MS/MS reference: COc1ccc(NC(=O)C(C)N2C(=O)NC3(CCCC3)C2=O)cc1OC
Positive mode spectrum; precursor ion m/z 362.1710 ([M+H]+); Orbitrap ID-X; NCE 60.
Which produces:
44.0494	100	C2H6N+
153.1024	91	C8H13N2O+
84.0806	87	C5H10N+
110.0600	46	C6H8NO+
67.0541	44	C5H7+
70.0286	25	C3H4NO+
247.0574	23
110.0964	20	C7H12N+
181.0976	15	C9H13N2O2+
79.0540	5	C6H7+
105.0698	4
171.0919	4
137.1072	3	C8H13N2+
42.0338	3	C2H4N+
